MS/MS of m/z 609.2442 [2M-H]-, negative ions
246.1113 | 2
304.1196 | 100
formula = C16H19NO5
precursor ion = C32H37N2O10-
fragments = 304.1196 C16H18NO5-
name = 2-(4-{5-oxa-8-azaspiro[2.6]nonane-8-carbonyl}phenoxy)acetic acid
smiles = O=C(O)COc1ccc(C(=O)N2CCOCC3(CC3)C2)cc1
instrument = Bruker timsTOF Pro 2
collision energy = 20 eV
ccs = 238.0
